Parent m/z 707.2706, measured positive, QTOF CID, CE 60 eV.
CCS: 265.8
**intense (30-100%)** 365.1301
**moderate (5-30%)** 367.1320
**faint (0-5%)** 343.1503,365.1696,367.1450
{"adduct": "[2M+Na]+", "formula": "C19H22N2O2S", "precursor_ion": "C38H44N4NaO4S2+"}
